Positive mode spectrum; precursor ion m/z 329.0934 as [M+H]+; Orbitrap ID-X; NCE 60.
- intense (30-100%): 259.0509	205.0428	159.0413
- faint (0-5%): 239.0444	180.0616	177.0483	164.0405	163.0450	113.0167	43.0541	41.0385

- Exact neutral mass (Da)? 328.0857
- Formula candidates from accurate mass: C17H19ClF2S (-0.9 ppm), C15H15F3N2OS (+1.2 ppm), C12H22ClFN2OS2 (+4.6 ppm); 41 CHNOPSFCl formulas within 5 ppm
- Elemental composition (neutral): C15H15F3N2OS
- Tentative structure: CC(C)C(=O)Nc1ncc(Cc2cccc(C(F)(F)F)c2)s1
